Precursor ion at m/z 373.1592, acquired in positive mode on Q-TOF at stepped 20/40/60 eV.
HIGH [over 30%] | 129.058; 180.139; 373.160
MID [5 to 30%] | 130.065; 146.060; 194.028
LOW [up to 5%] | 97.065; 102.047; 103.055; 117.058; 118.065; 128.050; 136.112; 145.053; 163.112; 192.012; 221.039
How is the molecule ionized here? [M+H]+
Formula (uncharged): C20H24N2O3S
Annotation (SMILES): O=S(=O)(c1ccc2ncccc2c1)N1CC2(CCOCC2)C2CCCC21
